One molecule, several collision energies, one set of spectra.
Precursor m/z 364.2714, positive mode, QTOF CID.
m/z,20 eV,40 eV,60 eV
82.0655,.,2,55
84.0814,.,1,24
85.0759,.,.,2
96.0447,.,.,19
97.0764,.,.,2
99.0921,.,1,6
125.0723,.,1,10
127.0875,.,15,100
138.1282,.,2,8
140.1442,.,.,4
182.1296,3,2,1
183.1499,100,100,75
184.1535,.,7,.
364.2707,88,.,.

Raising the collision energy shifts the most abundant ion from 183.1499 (C10H19N2O+) to 127.0875 (C6H11N2O+).
ADDUCT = [M+H]+
FORMULA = C19H33N5O2
SMILES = Cc1cc(CN2CCN(C(=O)NCC3CCN(CC(C)C)C3)CC2)on1
NAME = 4-[(3-methyl-1,2-oxazol-5-yl)methyl]-N-{[1-(2-methylpropyl)pyrrolidin-3-yl]methyl}piperazine-1-carboxamide
